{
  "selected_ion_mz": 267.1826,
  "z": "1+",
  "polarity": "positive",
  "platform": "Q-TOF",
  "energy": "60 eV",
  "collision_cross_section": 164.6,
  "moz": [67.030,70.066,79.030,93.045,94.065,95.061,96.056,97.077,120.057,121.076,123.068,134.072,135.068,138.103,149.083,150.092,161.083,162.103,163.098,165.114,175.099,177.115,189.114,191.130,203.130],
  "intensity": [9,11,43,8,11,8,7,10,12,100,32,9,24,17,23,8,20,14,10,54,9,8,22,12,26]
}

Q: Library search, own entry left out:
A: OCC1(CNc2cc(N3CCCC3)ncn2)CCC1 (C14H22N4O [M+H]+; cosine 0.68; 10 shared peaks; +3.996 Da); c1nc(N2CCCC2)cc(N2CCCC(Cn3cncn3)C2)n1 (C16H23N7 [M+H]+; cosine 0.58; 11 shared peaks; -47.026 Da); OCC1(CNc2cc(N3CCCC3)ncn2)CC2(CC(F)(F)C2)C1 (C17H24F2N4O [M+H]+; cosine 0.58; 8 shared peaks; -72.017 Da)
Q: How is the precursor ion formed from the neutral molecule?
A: [M+H]+
Q: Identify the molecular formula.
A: C13H22N4O2
Q: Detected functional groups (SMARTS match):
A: alcohol; methoxy; pyrrolidine; pyrimidine
Q: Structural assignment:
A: COCCC(CO)Nc1cc(N2CCCC2)ncn1
